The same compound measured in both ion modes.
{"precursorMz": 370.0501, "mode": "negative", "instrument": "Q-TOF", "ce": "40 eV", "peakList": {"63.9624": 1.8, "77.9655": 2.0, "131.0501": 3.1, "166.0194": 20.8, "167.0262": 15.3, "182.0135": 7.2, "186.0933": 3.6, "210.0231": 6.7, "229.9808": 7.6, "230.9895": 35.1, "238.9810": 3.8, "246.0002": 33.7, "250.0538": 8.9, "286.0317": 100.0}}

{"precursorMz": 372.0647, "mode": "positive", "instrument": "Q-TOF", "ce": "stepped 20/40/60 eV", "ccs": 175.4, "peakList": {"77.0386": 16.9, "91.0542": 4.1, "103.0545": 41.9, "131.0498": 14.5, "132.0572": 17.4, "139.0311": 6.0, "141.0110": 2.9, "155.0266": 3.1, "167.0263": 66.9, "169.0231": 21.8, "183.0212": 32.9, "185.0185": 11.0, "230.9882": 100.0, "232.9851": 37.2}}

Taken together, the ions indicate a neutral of 371.0574 from 370.0501 as [M-H]-; 371.0574 from 372.0647 as [M+H]+.
Q: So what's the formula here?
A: C14H17ClF3NO3S
Q: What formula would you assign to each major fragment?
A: from the [M+H]+ precursor, 230.9882 C9H8ClO3S+, 167.0263 C9H8ClO+, 139.0311 C8H8Cl+, 103.0545 C8H7+, 77.0386 C6H5+
Q: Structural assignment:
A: FC(F)(F)CC(CC)NS(=O)(=O)c1cc(Cl)c2c(c1)CC(C)O2
